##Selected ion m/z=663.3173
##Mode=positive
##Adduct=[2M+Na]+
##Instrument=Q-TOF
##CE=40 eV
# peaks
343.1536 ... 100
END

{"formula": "C19H20N4O", "groups": "urea, benzene ring, pyrazole", "smiles": "Cn1cc(-c2ccccc2)c(NC(=O)NCCc2ccccc2)n1"}
